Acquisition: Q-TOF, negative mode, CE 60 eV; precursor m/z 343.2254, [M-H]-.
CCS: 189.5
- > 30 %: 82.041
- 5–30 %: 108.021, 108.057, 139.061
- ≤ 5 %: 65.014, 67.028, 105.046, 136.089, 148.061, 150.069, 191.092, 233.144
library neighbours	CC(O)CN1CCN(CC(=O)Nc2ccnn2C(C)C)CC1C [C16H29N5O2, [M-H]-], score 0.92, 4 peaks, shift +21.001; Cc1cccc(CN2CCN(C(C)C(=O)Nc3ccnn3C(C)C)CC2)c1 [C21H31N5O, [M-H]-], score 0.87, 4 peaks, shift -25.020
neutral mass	344.2325
formula	C18H28N6O
smiles	O=C(CN1CCCC1c1c(C)nn(C)c1C)Nc1ccnn1C(C)C
